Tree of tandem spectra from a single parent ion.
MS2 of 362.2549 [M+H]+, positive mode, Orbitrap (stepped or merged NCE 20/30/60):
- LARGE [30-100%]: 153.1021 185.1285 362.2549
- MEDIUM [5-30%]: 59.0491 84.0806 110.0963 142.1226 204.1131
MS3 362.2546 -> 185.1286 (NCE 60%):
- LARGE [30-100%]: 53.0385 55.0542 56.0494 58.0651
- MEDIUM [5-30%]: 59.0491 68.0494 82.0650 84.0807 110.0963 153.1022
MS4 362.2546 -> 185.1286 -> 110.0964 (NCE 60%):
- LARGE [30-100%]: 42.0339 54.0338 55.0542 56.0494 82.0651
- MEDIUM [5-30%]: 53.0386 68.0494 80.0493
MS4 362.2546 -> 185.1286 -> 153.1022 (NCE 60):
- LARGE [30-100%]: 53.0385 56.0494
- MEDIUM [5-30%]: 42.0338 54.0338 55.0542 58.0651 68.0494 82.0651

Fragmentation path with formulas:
C19H32N5O2+ -(C10H15N3)-> C9H17N2O2+ -(C2H5NO2)-> C7H12N+
C19H32N5O2+ -(C10H15N3)-> C9H17N2O2+ -(CH4O)-> C8H13N2O+
Neutral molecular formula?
C19H31N5O2
Identify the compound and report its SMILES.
C(COC)N1CCC(NC(=O)N2CCc3cnc(C(C)C)nc3C2)CC1
